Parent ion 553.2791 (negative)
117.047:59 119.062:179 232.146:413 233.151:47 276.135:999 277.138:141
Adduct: [2M-H]-
Give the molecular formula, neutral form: C14H19N3O3
Fragment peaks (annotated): 276.135 C14H18N3O3-, 232.146 C13H18N3O-, 119.062 C7H7N2-
Ring/double-bond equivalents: 7
Detected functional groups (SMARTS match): carboxylic acid; amide; pyridine
Which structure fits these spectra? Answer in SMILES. CC(C)CC(NC(=O)c1ccnc2c1CCN2)C(=O)O
Instrument: Bruker timsTOF Pro 2
Collision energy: 20/40/60 eV combined
Collision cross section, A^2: 233.2
